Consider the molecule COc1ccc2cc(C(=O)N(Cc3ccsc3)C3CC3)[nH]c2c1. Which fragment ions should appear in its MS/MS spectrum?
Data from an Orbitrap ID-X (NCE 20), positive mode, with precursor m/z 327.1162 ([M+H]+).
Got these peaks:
BEGIN PEAKS
97.010 / 41 C5H5S+
110.060 / 3
154.068 / 9 C8H12NS+
160.075 / 5
174.055 / 100 C10H8NO2+
188.107 / 7
190.134 / 7
229.056 / 3
243.071 / 5
244.079 / 11
284.111 / 2
END PEAKS
